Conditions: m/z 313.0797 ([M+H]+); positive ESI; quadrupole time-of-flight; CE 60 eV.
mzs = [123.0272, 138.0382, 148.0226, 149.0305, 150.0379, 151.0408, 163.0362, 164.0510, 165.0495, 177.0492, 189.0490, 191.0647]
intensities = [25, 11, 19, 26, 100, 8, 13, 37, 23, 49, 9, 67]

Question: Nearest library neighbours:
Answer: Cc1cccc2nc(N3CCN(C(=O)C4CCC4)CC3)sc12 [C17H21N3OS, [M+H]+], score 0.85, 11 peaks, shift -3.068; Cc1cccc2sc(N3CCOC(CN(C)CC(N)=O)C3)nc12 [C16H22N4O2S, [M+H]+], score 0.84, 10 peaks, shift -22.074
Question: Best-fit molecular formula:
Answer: C12H16N4O2S2
Question: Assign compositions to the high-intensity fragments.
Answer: 191.0647 C10H11N2S+, 177.0492 C9H9N2S+, 150.0379 C8H8NS+
Question: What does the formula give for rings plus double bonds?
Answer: 7
Question: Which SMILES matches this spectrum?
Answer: NS(=O)(=O)N1CCN(c2nc3c(C)cccc3s2)CC1
